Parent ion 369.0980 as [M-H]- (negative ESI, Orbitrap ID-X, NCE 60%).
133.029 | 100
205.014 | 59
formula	C20H18O7
fragments	205.014 C10H5O5-; 133.029 C8H5O2-
smiles	COC(=O)C1(Cc2ccc(O)cc2)OC(=O)C(OC)=C1c1ccc(O)cc1
name	2-O-methylbutyrolactone II
main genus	Aspergillus
